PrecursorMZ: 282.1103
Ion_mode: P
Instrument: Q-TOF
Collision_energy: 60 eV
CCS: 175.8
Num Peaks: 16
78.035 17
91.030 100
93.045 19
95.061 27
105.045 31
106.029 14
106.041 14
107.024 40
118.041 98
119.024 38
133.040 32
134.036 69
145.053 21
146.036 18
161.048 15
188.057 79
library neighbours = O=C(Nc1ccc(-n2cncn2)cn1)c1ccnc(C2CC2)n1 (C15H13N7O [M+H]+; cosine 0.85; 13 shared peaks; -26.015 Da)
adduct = [M+H]+
formula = C13H11N7O
fragments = 188.057 C8H6N5O+; 118.041 C6H4N3+; 91.030 C5H3N2+
groups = amide, pyridine, pyrimidine
smiles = Cc1nccc(C(=O)Nc2ccc(-n3cncn3)cn2)n1
name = 2-methyl-N-[5-(1H-1,2,4-triazol-1-yl)pyridin-2-yl]pyrimidine-4-carboxamide
